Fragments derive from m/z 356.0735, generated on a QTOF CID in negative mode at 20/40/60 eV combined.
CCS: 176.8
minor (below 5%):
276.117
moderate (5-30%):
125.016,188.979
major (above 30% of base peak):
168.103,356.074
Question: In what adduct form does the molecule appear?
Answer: [M-H]-
Question: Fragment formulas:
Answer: 188.979 C7H6ClO2S-, 168.103 C9H14NO2-, 125.016 C7H6Cl-
Question: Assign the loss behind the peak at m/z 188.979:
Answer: C9H13NO2
Question: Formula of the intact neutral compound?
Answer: C16H20ClNO4S
Question: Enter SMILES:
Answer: C1C2CCCCC2N(S(=O)(=O)Cc2ccccc2Cl)C1C(=O)O
